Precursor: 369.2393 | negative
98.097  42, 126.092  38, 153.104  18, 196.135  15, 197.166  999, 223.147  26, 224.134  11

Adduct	[M+HCOO]-
Formula	C18H32N2O3
Smiles	OC1CCC(C(=O)NC(C(=O)NC2CCCCC2)C(C)C)CC1
Name	(2S)-N-cyclohexyl-2-[(4-hydroxycyclohexyl)formamido]-3-methylbutanamide
Instrument	Bruker timsTOF Pro 2
Collision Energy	60 eV
Ccs	194.0
